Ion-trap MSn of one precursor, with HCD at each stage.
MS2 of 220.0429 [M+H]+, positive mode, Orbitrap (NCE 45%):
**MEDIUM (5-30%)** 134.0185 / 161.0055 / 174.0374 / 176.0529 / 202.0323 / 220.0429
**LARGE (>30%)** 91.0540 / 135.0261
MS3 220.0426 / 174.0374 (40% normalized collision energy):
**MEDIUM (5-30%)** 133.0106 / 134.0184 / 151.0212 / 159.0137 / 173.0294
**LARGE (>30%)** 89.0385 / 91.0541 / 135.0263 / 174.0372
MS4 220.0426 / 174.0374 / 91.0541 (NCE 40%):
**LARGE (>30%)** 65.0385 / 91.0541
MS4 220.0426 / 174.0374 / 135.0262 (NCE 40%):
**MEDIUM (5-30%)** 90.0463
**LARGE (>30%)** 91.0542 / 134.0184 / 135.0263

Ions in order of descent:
C11H10NO2S+, minus CH2O2 gives C10H8NS+, minus C2HN gives C8H7S+
So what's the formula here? C11H9NO2S
Give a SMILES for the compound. c1cc(-c2csc(C)n2)ccc1C(=O)O
